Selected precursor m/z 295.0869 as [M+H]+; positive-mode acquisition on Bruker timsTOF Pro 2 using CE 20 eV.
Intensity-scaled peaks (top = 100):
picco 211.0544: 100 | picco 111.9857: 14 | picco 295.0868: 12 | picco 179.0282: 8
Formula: C12H14N4O3S
Groups: amide; methoxy; pyrrolidine; thiazole
Smiles: O(C)C1CC(c2nc(C)no2)N(C(=O)c2cscn2)C1
